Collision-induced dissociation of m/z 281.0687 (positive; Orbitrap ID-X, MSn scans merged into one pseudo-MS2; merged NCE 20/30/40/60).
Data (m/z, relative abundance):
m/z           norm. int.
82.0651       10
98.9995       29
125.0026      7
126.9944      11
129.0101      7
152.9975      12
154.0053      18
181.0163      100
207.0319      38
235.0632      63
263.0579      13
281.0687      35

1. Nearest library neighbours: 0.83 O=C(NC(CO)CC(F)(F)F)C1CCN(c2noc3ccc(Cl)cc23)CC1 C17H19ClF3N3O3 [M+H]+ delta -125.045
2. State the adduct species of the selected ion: [M+H]+
3. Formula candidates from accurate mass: C13H13ClN2O3 (-0.2 ppm), C6H12F4N4O2S (-1.0 ppm), C10H17Cl2F3O (+2.0 ppm), C11H9FN4O4 (+2.3 ppm), C9H14FN2O5P (-3.6 ppm); 23 CHNOPSFCl formulas within 5 ppm
4. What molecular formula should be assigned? C13H13ClN2O3
5. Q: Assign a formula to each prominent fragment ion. 263.0579 C13H12ClN2O2+; 235.0632 C12H12ClN2O+; 207.0319 C10H8ClN2O+; 181.0163 C8H6ClN2O+; 154.0053 C7H5ClNO+; 82.0651 C5H8N+
6. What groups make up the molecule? carboxylic acid, benzene ring, piperidine, aryl chloride
7. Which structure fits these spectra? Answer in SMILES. O=C(O)C1CCN(c2noc3ccc(Cl)cc23)CC1
